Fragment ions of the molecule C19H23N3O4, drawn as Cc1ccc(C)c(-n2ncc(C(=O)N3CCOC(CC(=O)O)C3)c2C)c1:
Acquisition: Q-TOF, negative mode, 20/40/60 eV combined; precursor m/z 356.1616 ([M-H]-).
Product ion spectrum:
mzs = np.array([65.9987,81.0458,120.0823,144.0822,169.0767,183.0919,185.1087,191.0825,197.0725,211.0873,229.0983,272.1398,312.1725,356.1625])
intensities = np.array([0.02,0.02,0.22,0.05,0.02,0.04,1.00,0.04,0.04,0.05,0.69,0.06,0.16,0.89])
assignment = ["C3NO-","C4H5N2-","","","C11H9N2-","C12H11N2-","C12H13N2-","C10H11N2O2-","C12H9N2O-","C13H11N2O-","","C15H18N3O2-","C18H22N3O2-","C19H22N3O4-"]
CCS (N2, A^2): 185.7
